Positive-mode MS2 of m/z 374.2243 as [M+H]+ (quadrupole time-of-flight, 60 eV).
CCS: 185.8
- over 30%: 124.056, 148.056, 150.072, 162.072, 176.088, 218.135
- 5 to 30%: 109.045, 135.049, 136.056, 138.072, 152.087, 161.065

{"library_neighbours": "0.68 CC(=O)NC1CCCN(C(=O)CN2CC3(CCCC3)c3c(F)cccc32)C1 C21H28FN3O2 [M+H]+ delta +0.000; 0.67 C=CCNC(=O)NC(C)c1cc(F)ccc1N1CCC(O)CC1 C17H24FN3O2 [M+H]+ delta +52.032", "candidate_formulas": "C21H28FN3O2 (+1.3 ppm), C15H34Cl2FN5 (-1.4 ppm), C17H24FN9 (+8.4 ppm), C11H32N7O5P (-8.7 ppm), C10H32N9O2PS (+8.8 ppm); 45 CHNOPSFCl formulas within 10 ppm", "formula": "C21H28FN3O2", "fragments": "218.135 C14H17FN+, 148.056 C9H7FN+, 124.056 C7H7FN+", "smiles": "CC(C(=O)N1CCCC(C(N)=O)C1)N1CC2(CCCC2)c2c(F)cccc21"}
